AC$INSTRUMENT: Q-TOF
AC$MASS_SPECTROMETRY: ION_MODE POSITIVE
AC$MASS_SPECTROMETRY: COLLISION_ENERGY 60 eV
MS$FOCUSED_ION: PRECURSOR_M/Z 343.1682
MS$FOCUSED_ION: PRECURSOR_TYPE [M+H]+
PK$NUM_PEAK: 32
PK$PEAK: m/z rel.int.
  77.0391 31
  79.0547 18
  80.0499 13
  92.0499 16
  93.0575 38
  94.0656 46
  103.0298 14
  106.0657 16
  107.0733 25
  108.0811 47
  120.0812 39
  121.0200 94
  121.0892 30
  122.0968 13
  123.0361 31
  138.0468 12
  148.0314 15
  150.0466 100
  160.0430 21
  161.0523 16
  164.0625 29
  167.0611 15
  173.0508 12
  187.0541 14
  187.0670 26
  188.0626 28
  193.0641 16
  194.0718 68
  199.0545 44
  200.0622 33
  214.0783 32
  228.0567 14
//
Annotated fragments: 194.0718 C12H8N3+, 150.0466 C7H5FN3+, 121.0200 C6H2FN2+, 108.0811 C7H10N+, 94.0656 C6H8N+. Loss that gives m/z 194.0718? C5H12FN3O. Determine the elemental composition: C17H19FN6O. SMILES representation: Cc1noc(C23CCN(C)CC2CN(c2ncc(C#N)cc2F)C3)n1.
